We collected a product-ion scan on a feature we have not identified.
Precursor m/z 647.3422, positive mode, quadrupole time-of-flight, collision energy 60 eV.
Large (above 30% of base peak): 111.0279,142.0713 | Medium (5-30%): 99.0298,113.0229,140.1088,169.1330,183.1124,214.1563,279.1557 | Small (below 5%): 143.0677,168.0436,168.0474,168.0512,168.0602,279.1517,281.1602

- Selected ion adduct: [2M+H]+
- Proposed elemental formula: C16H25N3O2S
- Which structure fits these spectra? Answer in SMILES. CN(CCc1cccs1)C(=O)NCC1CCC(C(N)=O)CC1
- Identify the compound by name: (1r,4r)-4-[({methyl[2-(thiophen-2-yl)ethyl]carbamoyl}amino)methyl]cyclohexane-1-carboxamide
